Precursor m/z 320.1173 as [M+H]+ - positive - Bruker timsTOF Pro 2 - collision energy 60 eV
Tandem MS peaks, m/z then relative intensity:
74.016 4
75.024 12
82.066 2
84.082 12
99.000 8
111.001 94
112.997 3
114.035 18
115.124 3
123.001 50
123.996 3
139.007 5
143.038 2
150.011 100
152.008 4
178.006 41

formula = C16H18ClN3O2
smiles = CNCC1CCN(C(=O)c2conc2-c2ccc(Cl)cc2)C1
